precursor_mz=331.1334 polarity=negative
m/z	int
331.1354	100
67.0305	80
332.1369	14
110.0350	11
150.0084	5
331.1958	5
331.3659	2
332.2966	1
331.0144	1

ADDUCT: [M-H]-
NEUTRAL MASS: 332.1404
CANDIDATE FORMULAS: C17H21ClN4O (+0.9 ppm), C15H17FN6O2 (+2.9 ppm), C13H27F2O3PS (+6.1 ppm), C10H24N2O10 (-7.3 ppm), C10H26ClN4O4P (+8.0 ppm); 60 CHNOPSFCl formulas within 10 ppm
FORMULA: C17H21ClN4O
FRAGMENTS: 110.0350 C4H4N3O-, 67.0305 C3H3N2-
SMILES: O=C(NCC1CCN(Cc2ccccc2Cl)CC1)c1cc[nH]n1
INSTRUMENT: Bruker timsTOF Pro 2
COLLISION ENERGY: 40 eV
CCS: 189.3
